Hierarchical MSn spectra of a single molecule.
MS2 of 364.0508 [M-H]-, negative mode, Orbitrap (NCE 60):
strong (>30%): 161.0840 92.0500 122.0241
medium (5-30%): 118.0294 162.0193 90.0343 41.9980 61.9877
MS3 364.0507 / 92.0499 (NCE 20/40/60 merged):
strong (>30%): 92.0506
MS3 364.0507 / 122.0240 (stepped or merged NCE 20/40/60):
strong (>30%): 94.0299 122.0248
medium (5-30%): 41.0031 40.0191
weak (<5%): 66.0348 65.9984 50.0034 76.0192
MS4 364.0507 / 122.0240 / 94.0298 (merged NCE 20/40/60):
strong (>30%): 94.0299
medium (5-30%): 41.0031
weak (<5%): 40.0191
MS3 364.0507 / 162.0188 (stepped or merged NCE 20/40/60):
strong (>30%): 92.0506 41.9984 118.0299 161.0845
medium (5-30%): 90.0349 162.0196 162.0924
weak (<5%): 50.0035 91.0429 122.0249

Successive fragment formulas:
C18H16Cl2NO3-, minus C12H10Cl2O3 gives C6H6N-
C18H16Cl2NO3-, minus C10H12Cl2 gives C8H4NO3-
Candidate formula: C18H17Cl2NO3
Assigned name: 3,4-dichlorobenzyl 3-(isobutyrylamino)benzoate
Structure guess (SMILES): CC(C)C(=O)Nc1cccc(C(=O)OCc2ccc(Cl)c(Cl)c2)c1
